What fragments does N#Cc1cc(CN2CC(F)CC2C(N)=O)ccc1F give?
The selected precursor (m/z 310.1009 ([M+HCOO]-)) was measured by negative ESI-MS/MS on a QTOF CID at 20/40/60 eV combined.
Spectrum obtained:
264.095 871 (C13H12F2N3O-); 244.089 1000 (C13H11FN3O-); 227.062 20 (C13H8FN2O-); 201.083 873 (C12H10FN2-); 185.052 721 (C11H6FN2-); 161.052 241 (C9H6FN2-); 159.036 110 (C9H4FN2-); 141.047 40; 134.040 42 (C8H5FN-); 120.025 845 (C7H3FN-); 100.018 270 (C7H2N-); 96.045 113 (C5H6NO-); 80.050 34 (C5H6N-)
